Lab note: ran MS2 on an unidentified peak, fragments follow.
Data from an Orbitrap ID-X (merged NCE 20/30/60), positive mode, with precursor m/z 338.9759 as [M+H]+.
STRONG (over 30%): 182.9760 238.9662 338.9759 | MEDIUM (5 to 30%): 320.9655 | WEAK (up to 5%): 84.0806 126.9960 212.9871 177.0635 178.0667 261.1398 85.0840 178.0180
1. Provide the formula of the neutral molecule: C14H8Cl2N2O2S
2. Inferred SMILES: O=C(Nc1nccs1)c1ccc(-c2ccc(Cl)cc2Cl)o1
